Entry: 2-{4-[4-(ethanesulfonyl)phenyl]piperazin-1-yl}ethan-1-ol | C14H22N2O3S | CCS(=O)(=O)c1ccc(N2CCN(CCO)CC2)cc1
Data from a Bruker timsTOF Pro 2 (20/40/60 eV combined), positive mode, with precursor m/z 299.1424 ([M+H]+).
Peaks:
88.0760:81[C4H10NO+] 118.0654:122[C8H8N+] 119.0732:241[C8H9N+] 175.1233:73[C11H15N2+] 184.0431:61[C8H10NO2S+] 206.1415:70[C12H18N2O+] 212.0744:83[C10H14NO2S+] 299.1433:999[C14H23N2O3S+]
Collision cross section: 180.0
